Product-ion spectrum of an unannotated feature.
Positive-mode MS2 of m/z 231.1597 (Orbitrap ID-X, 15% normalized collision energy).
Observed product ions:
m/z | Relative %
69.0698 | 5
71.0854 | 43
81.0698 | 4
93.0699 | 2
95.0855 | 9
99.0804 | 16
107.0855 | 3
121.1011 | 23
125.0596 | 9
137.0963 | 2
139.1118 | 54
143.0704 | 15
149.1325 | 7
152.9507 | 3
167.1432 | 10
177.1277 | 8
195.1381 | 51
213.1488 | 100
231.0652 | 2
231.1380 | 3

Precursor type [M+H]+; M(neutral) = 231.1597 - 1.0073 = 230.1524 Da.
Mass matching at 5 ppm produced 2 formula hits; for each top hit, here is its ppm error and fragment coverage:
C12H22O4 +2.7 ppm, 70%
C13H18N4 -3.1 ppm, 26%
m/z 213.1488 is explained by C12H22O4 as C12H21O3+; no subformula of C13H18N4 matches it.
Most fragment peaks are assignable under C12H22O4, so it is kept (+2.7 ppm, RDBE 2).
Fragment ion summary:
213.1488 C12H21O3+, loss of water (H2O)
195.1381 C12H19O2+, loss of two waters (H4O2)
143.0704 C7H11O3+, loss of C5H12O
139.1118 C9H15O+, loss of C3H8O3
121.1011 C9H13+, loss of C3H10O4
99.0804 C6H11O+, loss of C6H12O3
71.0854 C5H11+, loss of C7H12O4
Observed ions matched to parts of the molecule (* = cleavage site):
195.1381 *C(=O)C(C)C1CCC(C(C)C(*)CC)O1
143.0704 *C1CCC(C(C)C(=O)O)O1
139.1118 *C1CCC(C(C)C(*)CC)O1
71.0854 *C(C)C(*)CC
Spectrum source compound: CCC(O)C(C)C1CCC(C(C)C(=O)O)O1, C12H22O4.
Stereochemical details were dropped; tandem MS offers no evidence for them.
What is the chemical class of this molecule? Oxolanes
